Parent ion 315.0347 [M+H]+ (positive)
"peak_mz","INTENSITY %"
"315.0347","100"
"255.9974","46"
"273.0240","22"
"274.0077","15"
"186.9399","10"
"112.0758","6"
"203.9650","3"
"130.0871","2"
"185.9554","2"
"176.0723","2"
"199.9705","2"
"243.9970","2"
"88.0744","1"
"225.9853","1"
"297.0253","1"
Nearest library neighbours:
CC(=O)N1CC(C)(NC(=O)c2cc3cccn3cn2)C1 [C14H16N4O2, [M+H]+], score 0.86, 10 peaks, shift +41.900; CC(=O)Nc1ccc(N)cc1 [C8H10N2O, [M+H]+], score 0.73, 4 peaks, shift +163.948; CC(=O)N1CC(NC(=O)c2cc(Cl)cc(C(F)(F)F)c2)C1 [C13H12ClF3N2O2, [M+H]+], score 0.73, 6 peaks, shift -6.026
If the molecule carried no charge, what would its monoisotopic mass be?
314.0266
Molecular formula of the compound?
C12H15BrN2O3
What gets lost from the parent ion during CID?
C2H2O (ketene) to 273.0240
Substructure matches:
amide, furan, aryl bromide
What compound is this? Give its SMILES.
CC(=O)N1CC(C)(NC(=O)c2cc(C)c(Br)o2)C1
Which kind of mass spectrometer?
Bruker timsTOF Pro 2
Which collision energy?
20 eV
CCS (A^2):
161.6
